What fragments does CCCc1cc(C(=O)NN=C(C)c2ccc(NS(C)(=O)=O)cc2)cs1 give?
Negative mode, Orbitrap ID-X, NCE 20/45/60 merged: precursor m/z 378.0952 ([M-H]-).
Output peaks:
strong (>30%): 170.0268 [C7H8NO2S-] 195.0218 [C8H7N2O2S-] 378.0930 [C17H20N3O3S2-]
medium (5-30%): 41.9979 [CNO-] 76.9695 [CHO2S-] 117.0448 130.0525 [C8H6N2-] 131.0604 [C8H7N2-] 132.0682 [C8H8N2-] 133.0760 [C8H9N2-] 209.0374 [C9H9N2O2S-] 211.0531 [C9H11N2O2S-]
